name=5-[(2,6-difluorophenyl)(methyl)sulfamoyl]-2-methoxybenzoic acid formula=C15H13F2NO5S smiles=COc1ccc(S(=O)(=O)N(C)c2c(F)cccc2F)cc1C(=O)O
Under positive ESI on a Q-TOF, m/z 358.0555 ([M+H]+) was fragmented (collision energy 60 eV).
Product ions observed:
n	Mass	int
1	75.023	30
2	79.017	45
3	80.026	76
4	95.030	75
5	95.049	126
6	107.012	24
7	108.021	254
8	135.008	67
9	136.016	304
10	142.047	999
Ion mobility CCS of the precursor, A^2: 167.7
